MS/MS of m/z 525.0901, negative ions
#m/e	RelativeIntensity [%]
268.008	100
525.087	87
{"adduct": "[M-H]-", "candidate_formulas": "C24H17ClF2N6O4 (+1.1 ppm), C27H15F5N2O4 (+4.1 ppm), C16H23FN6O9S2 (+4.1 ppm); 336 CHNOPSFCl formulas within 5 ppm", "formula": "C24H17ClF2N6O4", "smiles": "CCOC(=O)c1cnn(-c2ccccc2)c1NC(=O)c1cc2nc(-c3ccco3)cc(C(F)(F)Cl)n2n1", "name": "Mycro3", "instrument": "Orbitrap ID-X", "collision_energy": "NCE 20"}
